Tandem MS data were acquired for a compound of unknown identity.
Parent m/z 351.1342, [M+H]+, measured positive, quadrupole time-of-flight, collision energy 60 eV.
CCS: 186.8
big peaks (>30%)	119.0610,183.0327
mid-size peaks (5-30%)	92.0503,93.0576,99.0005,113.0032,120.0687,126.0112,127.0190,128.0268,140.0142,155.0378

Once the [M+H]+ adduct is accounted for, M = 351.1342 - 1.0073 = 350.1269 Da.
Mass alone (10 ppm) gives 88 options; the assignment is C15H19ClN6O2, error +3.2 ppm, RDBE 9.
Product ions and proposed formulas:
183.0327 C8H8ClN2O+, loss of C7H12N4O
126.0112 C6H5ClN+, loss of C9H15N5O2
120.0687 C7H8N2+, loss of C8H12ClN4O2
119.0610 C7H7N2+, loss of C8H13ClN4O2
92.0503 C6H6N+, loss of C9H14ClN5O2
Possible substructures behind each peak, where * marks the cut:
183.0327 *C(=O)c1cnc(N(C)C)c(Cl)c1
120.0687 *c1cnc(N(C)C)c(*)c1
119.0610 *c1cnc(N(C)C)c(*)c1
Thus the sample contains 5-chloro-6-(dimethylamino)-N-{[(2R,5S)-5-(1H-1,2,4-triazol-5-yl)oxolan-2-yl]methyl}pyridine-3-carboxamide (C15H19ClN6O2), drawn as CN(C)c1ncc(C(=O)NCC2CCC(c3ncn[nH]3)O2)cc1Cl.
